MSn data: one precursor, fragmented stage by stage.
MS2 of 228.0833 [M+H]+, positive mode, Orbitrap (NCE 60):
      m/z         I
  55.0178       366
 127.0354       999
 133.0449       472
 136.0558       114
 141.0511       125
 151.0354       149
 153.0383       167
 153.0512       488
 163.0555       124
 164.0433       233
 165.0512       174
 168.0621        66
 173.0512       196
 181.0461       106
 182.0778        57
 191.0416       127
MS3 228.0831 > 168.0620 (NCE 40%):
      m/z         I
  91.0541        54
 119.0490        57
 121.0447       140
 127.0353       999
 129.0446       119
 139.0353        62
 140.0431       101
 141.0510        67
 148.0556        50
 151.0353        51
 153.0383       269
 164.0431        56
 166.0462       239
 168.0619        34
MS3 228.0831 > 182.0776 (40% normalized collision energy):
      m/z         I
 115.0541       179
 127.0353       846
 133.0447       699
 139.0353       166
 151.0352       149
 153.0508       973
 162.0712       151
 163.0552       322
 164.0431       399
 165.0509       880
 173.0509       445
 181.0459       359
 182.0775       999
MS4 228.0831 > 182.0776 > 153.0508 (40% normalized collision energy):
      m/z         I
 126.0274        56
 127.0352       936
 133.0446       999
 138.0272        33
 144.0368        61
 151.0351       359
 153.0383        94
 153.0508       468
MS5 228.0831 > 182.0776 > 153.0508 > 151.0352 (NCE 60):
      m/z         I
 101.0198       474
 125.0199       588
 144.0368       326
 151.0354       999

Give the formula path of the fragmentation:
C11H12F2NO2+ -(C2H4O2)-> C9H8F2N+
C11H12F2NO2+ -(CH2O2)-> C10H10F2N+ -(CH3N)-> C9H7F2+ -(H2)-> C9H5F2+
Question: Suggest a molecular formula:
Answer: C11H11F2NO2
Question: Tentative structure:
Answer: O=C(O)C1CNCC1c1ccc(F)cc1F
Question: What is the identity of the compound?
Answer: (3S,4R)-4-(2,4-DIFLUOROPHENYL)PYRROLIDINE-3-CARBOXYLIC ACID
